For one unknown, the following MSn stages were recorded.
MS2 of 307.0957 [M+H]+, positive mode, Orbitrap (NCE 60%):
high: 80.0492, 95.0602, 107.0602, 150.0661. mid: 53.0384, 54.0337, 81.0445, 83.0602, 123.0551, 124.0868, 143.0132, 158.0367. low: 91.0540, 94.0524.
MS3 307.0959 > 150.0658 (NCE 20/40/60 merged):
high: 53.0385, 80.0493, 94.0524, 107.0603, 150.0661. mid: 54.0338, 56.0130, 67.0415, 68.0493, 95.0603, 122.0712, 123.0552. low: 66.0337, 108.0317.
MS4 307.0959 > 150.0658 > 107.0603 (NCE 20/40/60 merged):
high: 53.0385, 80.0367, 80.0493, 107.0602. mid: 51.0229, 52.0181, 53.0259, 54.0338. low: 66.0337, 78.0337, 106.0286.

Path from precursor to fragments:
C14H16ClN4O2+ -(C7H8ClNO)-> C7H8N3O+ -(CHNO)-> C6H7N2+
formula	C14H15ClN4O2
smiles	COc1ccc(Cl)cc1NC(=O)N1CCc2nc[nH]c2C1
name	N-(5-CHLORO-2-METHOXYPHENYL)-1H,4H,5H,6H,7H-IMIDAZO[4,5-C]PYRIDINE-5-CARBOXAMIDE
